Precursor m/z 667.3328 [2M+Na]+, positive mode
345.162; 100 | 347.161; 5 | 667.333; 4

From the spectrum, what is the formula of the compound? C17H26N2O2S. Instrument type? Bruker timsTOF Pro 2. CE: 20 eV. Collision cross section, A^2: 258.2.
